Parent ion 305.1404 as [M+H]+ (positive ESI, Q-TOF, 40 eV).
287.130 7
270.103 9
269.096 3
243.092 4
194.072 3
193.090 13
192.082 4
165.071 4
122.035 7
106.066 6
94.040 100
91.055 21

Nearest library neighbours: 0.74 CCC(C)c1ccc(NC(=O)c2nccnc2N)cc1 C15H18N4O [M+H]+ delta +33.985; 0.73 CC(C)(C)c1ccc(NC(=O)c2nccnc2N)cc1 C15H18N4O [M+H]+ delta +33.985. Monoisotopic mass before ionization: 304.1324. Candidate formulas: C11H22F2O7 (-0.8 ppm), C18H16N4O (+2.3 ppm), C14H21FO6 (+3.0 ppm); 35 CHNOPSFCl formulas within 10 ppm. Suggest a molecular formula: C18H16N4O. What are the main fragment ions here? 193.090 C14H11N+; 94.040 C4H4N3+; 91.055 C7H7+. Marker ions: 91.055 = benzyl/tropylium. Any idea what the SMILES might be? Nc1nccnc1C(=O)Nc1ccccc1Cc1ccccc1.
